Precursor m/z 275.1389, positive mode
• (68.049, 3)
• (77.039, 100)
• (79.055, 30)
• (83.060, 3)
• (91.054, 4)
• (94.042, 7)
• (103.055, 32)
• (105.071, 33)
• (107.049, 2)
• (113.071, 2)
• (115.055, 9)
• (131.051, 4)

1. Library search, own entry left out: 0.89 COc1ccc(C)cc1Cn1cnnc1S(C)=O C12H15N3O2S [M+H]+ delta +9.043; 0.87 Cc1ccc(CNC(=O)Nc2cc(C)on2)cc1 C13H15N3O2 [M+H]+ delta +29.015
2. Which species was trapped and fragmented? [M+H]+
3. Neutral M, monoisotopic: 274.1317
4. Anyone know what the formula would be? C15H18N2O3
5. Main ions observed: 115.055 C9H7+, 105.071 C8H9+, 103.055 C8H7+, 79.055 C6H7+, 77.039 C6H5+
6. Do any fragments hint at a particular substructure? 77.039 = phenyl
7. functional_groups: amide, lactam, benzene ring, piperazine
8. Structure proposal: CC1CN(C(=O)C2(Oc3ccccc3)CC2)CC(=O)N1
9. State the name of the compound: 6-methyl-4-(1-phenoxycyclopropanecarbonyl)piperazin-2-one
10. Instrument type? Bruker timsTOF Pro 2
11. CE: 60 eV
12. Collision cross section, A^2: 163.5
